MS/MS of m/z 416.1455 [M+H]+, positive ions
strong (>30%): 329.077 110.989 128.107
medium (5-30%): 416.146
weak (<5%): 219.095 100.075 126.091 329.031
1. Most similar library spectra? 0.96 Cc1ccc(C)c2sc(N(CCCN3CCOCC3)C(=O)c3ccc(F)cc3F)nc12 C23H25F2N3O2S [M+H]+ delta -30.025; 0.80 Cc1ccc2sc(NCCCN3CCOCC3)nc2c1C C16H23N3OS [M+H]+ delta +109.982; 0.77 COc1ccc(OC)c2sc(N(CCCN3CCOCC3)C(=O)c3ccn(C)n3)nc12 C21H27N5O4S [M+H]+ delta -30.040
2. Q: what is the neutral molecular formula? C21H25N3O2S2
3. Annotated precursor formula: C21H26N3O2S2+
4. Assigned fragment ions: 329.077 C17H17N2OS2+, 128.107 C7H14NO+, 110.989 C5H3OS+
5. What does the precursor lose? C4H9NO (morpholine) to 329.077
6. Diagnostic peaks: 100.075 = methylene-morpholinium
7. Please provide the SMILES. CCc1ccc2nc(N(CCCN3CCOCC3)C(=O)c3cccs3)sc2c1
8. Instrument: Orbitrap ID-X
9. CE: 30% (normalized)
